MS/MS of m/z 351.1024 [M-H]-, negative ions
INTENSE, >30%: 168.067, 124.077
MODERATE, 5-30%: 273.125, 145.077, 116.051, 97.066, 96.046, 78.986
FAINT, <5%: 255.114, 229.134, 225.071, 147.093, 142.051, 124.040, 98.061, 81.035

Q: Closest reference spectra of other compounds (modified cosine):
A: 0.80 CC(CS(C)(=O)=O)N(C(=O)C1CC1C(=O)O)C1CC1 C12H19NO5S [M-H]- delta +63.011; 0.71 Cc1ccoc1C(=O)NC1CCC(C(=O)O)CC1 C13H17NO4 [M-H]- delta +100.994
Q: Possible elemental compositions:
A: C16H20N2O5S (+1.1 ppm), C16H21ClN4OS (-7.9 ppm), C12H21F5N2S2 (+8.6 ppm), C13H21ClF4O4 (+9.2 ppm); 105 CHNOPSFCl formulas within 10 ppm
Q: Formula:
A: C16H20N2O5S
Q: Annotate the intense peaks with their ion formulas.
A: 168.067 C8H10NO3-, 145.077 C9H9N2-, 124.077 C7H10NO-, 97.066 C6H9O-, 96.046 C5H6NO-
Q: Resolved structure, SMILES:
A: CS(=O)(=O)N1CCN(C(=O)C2CC(C(=O)O)C2)Cc2ccccc21
Q: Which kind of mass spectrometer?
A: Bruker timsTOF Pro 2
Q: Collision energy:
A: 40 eV
Q: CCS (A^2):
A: 179.9
